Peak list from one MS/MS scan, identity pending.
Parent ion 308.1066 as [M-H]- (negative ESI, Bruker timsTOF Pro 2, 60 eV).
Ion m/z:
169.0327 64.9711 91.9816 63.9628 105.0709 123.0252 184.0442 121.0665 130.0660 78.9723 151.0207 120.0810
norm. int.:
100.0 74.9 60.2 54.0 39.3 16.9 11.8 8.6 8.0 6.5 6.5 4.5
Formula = C14H19N3O3S
Smiles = C#CCNC(=O)NCCNS(=O)(=O)c1cc(C)ccc1C
